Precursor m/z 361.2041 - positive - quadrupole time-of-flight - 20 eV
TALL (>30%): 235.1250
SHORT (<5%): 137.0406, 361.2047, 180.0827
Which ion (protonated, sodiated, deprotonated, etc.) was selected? [M+H]+. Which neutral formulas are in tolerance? C19H25FN4O2 (+1.9 ppm), C13H27F3N4O4 (-4.5 ppm), C19H30F2O2S (+9.3 ppm); 52 CHNOPSFCl formulas within 10 ppm. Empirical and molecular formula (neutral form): C19H25FN4O2. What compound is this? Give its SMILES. Cc1ccc(C(=O)N2CCN(Cc3nc(CC(C)C)no3)CC2)cc1F.
